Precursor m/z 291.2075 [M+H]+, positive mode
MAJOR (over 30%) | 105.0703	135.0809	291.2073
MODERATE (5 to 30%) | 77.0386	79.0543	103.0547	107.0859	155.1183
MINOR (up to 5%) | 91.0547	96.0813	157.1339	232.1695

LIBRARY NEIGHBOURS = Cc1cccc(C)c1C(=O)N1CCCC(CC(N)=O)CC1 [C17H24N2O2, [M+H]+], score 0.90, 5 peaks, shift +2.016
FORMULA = C17H26N2O2
PRECURSOR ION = C17H27N2O2+
SMILES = COc1cccc(CN2CCC(CNC(C)=O)CC2)c1C
INSTRUMENT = Bruker timsTOF Pro 2
COLLISION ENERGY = 20/40/60 eV combined
CCS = 169.8
